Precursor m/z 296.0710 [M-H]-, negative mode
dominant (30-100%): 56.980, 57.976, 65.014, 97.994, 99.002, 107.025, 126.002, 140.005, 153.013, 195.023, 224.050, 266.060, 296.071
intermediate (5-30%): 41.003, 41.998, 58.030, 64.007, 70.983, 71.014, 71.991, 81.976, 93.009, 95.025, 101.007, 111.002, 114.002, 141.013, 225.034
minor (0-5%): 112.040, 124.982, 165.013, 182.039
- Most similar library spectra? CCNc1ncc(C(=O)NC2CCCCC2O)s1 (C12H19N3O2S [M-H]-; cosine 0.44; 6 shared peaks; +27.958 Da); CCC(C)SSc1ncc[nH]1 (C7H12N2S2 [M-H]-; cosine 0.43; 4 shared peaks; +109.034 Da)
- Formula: C12H15N3O4S
- Note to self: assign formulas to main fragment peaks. 266.060 C11H12N3O3S-; 195.023 C8H7N2O2S-; 140.005 C5H4N2OS-; 107.025 C5H3N2O-; 97.994 C3H2N2S-
- Which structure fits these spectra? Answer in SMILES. CC(=O)N1CC(C(=O)Nc2ncc(C3(O)COC3)s2)C1
- MS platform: Orbitrap ID-X, MSn scans merged into one pseudo-MS2
- Collision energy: NCE 20/30/40/60 merged
